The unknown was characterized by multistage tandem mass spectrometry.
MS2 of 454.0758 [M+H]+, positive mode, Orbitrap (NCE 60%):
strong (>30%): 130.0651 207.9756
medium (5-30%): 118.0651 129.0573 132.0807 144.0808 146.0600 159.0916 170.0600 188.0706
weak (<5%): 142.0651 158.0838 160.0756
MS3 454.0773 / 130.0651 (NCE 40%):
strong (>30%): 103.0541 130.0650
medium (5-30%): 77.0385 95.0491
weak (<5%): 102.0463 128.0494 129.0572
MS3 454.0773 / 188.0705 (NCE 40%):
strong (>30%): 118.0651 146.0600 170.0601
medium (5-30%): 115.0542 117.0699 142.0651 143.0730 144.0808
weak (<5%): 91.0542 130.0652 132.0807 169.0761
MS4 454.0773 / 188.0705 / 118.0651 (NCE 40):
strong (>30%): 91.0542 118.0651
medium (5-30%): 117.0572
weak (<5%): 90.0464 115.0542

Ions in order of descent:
C22H21BrN3O3+, minus C13H13BrN2O3 gives C9H8N+
C22H21BrN3O3+, minus C11H11BrN2O gives C11H10NO2+, minus C3H2O2 gives C8H8N+
Q: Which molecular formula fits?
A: C22H20BrN3O3
Q: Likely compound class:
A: Organic acids and derivatives / Carboxylic acids and derivatives
Q: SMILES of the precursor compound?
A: O=C(CCn1ccc2c(Br)cccc21)NC(Cc1c[nH]c2ccccc12)C(=O)O
